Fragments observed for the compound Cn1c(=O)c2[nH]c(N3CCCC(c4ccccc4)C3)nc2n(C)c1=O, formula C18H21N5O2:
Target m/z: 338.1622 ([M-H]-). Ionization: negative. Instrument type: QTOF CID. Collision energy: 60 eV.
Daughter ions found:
>30%:
206.069,191.048,178.038,190.039,193.062,218.069,179.049,149.046
Ion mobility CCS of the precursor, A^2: 188.3
